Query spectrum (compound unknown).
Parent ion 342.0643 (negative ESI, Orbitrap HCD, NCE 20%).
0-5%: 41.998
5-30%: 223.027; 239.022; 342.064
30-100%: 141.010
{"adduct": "[M-H]-", "formula": "C17H14ClN3O3", "smiles": "Clc1ccc(OCC(=O)Nc2nonc2-c2ccccc2)c(C)c1"}
